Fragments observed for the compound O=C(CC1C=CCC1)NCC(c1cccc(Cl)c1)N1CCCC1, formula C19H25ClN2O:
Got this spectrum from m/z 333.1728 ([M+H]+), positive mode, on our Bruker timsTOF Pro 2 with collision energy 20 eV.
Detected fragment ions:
72.0808:8 "C4H10N+"; 154.0426:22 "C8H9ClN+"; 262.0998:100 "C15H17ClNO+"; 333.1733:39 "C19H26ClN2O+"
